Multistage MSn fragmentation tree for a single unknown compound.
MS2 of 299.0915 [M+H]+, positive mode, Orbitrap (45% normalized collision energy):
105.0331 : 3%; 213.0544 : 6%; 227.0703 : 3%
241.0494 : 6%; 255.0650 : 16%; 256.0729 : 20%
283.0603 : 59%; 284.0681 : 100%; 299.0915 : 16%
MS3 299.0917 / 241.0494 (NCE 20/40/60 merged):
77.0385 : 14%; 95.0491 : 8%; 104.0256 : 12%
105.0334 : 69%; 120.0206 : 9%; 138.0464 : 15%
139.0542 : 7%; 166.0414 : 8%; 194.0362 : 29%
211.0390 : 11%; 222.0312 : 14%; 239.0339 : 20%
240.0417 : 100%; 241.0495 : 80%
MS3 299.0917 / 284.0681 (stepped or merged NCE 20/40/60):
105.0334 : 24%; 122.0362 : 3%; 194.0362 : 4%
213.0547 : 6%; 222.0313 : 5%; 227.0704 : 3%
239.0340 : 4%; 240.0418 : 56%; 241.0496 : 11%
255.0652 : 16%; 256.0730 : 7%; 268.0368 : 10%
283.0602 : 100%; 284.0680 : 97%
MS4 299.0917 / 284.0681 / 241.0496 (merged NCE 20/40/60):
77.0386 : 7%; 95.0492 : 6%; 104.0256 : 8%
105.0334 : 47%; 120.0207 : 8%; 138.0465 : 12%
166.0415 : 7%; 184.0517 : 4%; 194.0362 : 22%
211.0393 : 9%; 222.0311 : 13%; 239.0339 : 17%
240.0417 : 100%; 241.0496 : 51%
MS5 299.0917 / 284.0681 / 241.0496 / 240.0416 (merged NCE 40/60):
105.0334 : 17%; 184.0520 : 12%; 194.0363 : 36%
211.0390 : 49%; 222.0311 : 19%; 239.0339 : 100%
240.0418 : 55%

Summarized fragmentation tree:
C17H15O5+, minus C3H6O gives C14H9O4+
C17H15O5+, minus CH3 gives C16H12O5+, minus C2H3O gives C14H9O4+, minus H gives C14H8O4+
{"formula": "C17H14O5", "np_class": "Shikimates and Phenylpropanoids; Flavonoids; Flavonols", "smiles": "COc1cc(O)c2c(=O)c(OC)c(-c3ccccc3)oc2c1", "name": "5-Hydroxy-3,7-dimethoxyflavone", "main_family": "Zingiberaceae"}
